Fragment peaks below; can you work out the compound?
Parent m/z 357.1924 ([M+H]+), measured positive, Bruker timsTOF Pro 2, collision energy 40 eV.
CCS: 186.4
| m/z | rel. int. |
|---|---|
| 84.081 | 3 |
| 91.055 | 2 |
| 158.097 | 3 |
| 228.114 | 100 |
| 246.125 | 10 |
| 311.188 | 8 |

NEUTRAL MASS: 356.1848
FRAGMENTS: 311.188 C18H23N4O+, 228.114 C13H14N3O+
NEUTRAL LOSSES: CH2O2 (formic acid (or H2O + CO)) to 311.188
DIAGNOSTIC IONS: 91.055 = benzyl/tropylium, 84.081 = tetrahydropyridinium (piperidine type)
FORMULA: C19H24N4O3
SMILES: C1CCN(C(=O)c2nc(C)n(-c3ccccc3C(C)C)n2)C(C(=O)O)C1
